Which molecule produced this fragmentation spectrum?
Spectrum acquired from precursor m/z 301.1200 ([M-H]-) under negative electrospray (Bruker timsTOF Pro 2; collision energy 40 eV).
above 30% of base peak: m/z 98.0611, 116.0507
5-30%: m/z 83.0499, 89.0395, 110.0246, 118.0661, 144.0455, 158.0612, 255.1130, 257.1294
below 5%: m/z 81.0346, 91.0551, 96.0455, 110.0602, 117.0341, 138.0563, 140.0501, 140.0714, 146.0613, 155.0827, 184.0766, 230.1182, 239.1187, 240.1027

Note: [M-H]- assumed; M = 301.1200 + 1.0073 = 302.1273 Da.
41 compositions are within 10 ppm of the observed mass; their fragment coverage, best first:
C16H18N2O4 +2.1 ppm, 99%
C10H19N6O3P +5.5 ppm, 94%
C9H15FN8O3 +7.2 ppm, 91%
C9H18N8O2S -0.2 ppm, 89%
C14H15FN6O -6.2 ppm, 89%
Selected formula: C16H18N2O4 (error +2.1 ppm, RDBE 9).
Observed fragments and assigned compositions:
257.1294 C15H17N2O2-, loss of carbon dioxide (CO2)
158.0612 C10H8NO-, loss of C6H9NO3
144.0455 C9H6NO-, loss of C7H11NO3
118.0661 C8H8N-, loss of C8H9NO4
116.0507 C8H6N-, loss of C8H11NO4
110.0246 C5H4NO2-, loss of C11H13NO2
98.0611 C5H8NO-, loss of C11H9NO3
89.0395 C7H5-, loss of C9H12N2O4
83.0499 C5H7O-, loss of C11H10N2O3
Pieces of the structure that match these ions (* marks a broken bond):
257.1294 *c1ccc2c(c1)CN(C(=O)CN1CCCCC1=O)C2
158.0612 *CC(=O)N1Cc2ccc(*)cc2C1
118.0661 *c1ccc2c(c1)CN(*)C2
116.0507 *c1ccc2c(c1)CN(*)C2
It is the C16H18N2O4 compound drawn as O=C(O)c1ccc2c(c1)CN(C(=O)CN1CCCCC1=O)C2.
